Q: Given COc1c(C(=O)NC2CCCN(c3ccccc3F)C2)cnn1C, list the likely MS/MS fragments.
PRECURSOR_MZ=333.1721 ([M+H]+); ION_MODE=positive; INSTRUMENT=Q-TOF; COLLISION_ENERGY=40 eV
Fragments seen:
tall	139.0508 [C6H7N2O2+]
medium	178.1031 [C11H13FN+] / 124.0272 [C5H4N2O2+]
short	150.0719 [C9H9FN+]
